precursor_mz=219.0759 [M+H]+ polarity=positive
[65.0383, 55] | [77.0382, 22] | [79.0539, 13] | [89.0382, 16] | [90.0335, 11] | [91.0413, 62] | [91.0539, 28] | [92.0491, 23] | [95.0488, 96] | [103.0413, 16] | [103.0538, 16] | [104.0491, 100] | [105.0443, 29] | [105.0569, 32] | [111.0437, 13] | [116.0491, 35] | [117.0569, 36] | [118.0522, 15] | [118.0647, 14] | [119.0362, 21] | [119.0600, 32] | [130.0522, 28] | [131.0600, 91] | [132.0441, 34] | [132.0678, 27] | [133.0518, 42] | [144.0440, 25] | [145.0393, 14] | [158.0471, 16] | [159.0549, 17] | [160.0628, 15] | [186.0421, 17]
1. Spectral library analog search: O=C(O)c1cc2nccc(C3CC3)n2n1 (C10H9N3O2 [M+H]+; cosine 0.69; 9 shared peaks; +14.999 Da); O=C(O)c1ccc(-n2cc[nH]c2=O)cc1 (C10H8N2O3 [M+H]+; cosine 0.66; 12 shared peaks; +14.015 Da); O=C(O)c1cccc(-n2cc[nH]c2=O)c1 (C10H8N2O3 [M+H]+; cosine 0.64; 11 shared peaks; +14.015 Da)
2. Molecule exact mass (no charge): 218.0691
3. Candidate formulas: C8H14ClF3O (+0.4 ppm), C11H10N2O3 (-2.4 ppm), C6H10F4N2O2 (+3.6 ppm); 6 CHNOPSFCl formulas within 5 ppm
4. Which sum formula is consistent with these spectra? C11H10N2O3
5. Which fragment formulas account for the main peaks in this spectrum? 144.0440 C9H6NO+; 132.0678 C8H8N2+; 131.0600 C8H7N2+; 130.0522 C8H6N2+; 77.0382 C6H5+
6. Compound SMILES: COc1c(C(=O)O)cnn1-c1ccccc1
7. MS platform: Orbitrap ID-X
8. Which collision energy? NCE 60
